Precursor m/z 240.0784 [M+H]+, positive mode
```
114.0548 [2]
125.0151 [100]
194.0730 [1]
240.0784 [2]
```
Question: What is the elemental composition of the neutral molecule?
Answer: C12H14ClNO2
Question: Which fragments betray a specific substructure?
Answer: 125.0151 = chlorobenzyl
Question: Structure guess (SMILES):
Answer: O=C(O)C1CCCN1Cc1ccc(Cl)cc1
Question: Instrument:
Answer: Orbitrap ID-X
Question: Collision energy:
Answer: 30% (normalized)
